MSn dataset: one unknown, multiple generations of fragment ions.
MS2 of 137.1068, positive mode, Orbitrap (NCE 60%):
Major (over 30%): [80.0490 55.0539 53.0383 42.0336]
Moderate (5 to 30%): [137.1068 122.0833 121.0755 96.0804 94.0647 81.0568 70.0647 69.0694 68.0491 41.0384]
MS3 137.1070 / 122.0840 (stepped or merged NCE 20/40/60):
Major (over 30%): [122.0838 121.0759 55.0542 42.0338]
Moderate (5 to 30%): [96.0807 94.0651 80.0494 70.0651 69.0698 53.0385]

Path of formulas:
C8H13N2+, minus CH3 gives C7H10N2+
adduct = [M+H]+
formula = C8H12N2
class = Pyrazines
smiles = c1(C)nc(C)c(C)nc1C
name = 2,3,5,6-Tetramethylpyrazine
